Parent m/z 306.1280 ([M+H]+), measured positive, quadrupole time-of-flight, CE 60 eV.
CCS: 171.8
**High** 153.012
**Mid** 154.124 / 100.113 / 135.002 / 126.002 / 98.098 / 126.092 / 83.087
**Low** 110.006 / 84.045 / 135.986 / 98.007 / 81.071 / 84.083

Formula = C15H19N3O2S
Smiles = CC1CCCCN1C(=O)CCn1cnc2sccc2c1=O
Name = 3-[3-(2-methylpiperidin-1-yl)-3-oxopropyl]-3H,4H-thieno[2,3-d]pyrimidin-4-one
